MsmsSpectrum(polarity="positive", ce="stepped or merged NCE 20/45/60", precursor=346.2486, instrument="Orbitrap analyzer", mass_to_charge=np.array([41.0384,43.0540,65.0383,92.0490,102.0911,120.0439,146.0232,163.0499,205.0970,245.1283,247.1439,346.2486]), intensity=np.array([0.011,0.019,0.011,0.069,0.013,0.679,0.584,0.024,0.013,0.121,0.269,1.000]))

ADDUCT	[M+H]+
FORMULA	C20H31N3O2
NAME	4-{[(cyclohexylamino)carbonyl]amino}-N,N-dipropylbenzamide
SMILES	CCCN(CCC)C(=O)c1ccc(NC(=O)NC2CCCCC2)cc1
